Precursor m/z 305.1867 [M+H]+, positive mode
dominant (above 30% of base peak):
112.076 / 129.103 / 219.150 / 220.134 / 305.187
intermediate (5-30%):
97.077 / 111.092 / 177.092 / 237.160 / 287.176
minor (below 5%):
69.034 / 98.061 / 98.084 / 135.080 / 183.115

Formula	C17H24N2O3
Fragments	237.160 C13H21N2O2+, 220.134 C13H18NO2+, 219.150 C13H19N2O+, 129.103 C6H13N2O+, 112.076 C6H10NO+
Smiles	Cc1ccc(C)c(OCCC(=O)NCCNC(=O)C2CC2)c1
Instrument	Bruker timsTOF Pro 2
Collision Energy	20 eV
Ccs	181.7
